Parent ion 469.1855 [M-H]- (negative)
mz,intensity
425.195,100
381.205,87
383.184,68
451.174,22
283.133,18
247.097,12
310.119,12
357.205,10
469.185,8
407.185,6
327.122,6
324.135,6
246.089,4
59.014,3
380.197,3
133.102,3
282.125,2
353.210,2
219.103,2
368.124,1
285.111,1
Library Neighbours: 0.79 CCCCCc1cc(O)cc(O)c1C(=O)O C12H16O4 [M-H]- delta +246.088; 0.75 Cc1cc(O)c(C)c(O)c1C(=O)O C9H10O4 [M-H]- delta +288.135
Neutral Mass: 470.1941
Candidate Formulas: C17H29F3N6O4S (+1.0 ppm), C23H30N6OS2 (+1.1 ppm), C26H30O8 (-2.7 ppm), C20H28F2N6O3S (+3.4 ppm), C27H34O3S2 (-4.6 ppm); 128 CHNOPSFCl formulas within 5 ppm
Formula: C26H30O8
Np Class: Polyketides / Aromatic polyketides / Depsidones
Smiles: CCCCCC(=O)Cc1cc(O)cc2c1C(=O)Oc1cc(O)c(C(=O)O)c(CCCCC)c1O2
Name: Physodic acid
Reported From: Hypogymnia vittata, Hypogymnia tubulosa and 2 more
Instrument: Orbitrap ID-X
Collision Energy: NCE 30%
